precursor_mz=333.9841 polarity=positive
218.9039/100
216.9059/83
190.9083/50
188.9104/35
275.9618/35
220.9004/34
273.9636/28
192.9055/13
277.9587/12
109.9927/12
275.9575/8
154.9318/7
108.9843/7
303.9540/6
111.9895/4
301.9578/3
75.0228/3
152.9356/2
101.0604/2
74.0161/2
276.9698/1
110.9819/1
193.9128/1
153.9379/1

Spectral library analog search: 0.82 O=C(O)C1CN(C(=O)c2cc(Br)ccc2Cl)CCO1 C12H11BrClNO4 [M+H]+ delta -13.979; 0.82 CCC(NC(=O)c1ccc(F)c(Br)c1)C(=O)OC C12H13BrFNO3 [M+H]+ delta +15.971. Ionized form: [M+H]+. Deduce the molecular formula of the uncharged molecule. C12H13BrClNO3. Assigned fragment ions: 273.9636 C10H10BrClNO+, 216.9059 C7H3BrClO+, 188.9104 C6H3BrCl+, 109.9927 C6H3Cl+, 108.9843 C6H2Cl+. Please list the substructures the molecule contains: ester; amide; methoxy; benzene ring; aryl chloride; aryl bromide. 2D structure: COC(=O)C(C)(C)NC(=O)c1cc(Br)ccc1Cl. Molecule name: methyl 2-[(5-bromo-2-chlorophenyl)formamido]-2-methylpropanoate. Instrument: Bruker timsTOF Pro 2. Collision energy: 20/40/60 eV combined. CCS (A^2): 161.2.
